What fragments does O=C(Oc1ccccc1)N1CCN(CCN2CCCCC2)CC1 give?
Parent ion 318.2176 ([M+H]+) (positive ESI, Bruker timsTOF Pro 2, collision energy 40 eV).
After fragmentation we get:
233.1289 ... 37.9 C13H17N2O2+
190.0869 ... 12.1 C11H12NO2+
164.0708 ... 2.1 C9H10NO2+
139.0872 ... 17.5 C7H11N2O+
112.1126 ... 100.0 C7H14N+
111.0921 ... 12.4 C6H11N2+
84.0809 ... 2.7 C5H10N+
77.0385 ... 2.5 C6H5+
CCS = 168.2
